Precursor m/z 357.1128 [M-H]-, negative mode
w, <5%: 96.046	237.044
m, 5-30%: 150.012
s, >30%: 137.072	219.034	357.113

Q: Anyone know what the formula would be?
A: C18H19ClN4O2
Q: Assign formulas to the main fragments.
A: 219.034 C11H8ClN2O-; 150.012 C8H5ClN-; 137.072 C7H9N2O-
Q: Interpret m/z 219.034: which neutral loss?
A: C7H10N2O
Q: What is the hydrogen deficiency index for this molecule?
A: 11
Q: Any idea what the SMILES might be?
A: Cc1n[nH]c(C)c1C1COCCN1C(=O)c1[nH]c2ccccc2c1Cl
Q: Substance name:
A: 3-chloro-2-[3-(3,5-dimethyl-1H-pyrazol-4-yl)morpholine-4-carbonyl]-1H-indole
Q: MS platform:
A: Bruker timsTOF Pro 2
Q: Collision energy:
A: 20 eV
Q: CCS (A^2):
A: 182.8
